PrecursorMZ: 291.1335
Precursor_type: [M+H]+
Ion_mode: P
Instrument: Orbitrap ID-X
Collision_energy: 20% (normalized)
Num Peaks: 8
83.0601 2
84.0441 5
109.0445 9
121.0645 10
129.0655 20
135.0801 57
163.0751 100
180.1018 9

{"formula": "C15H18N2O4", "rdbe": "8", "smiles": "COc1cccc(CCC(=O)NC2CCC(=O)NC2=O)c1"}
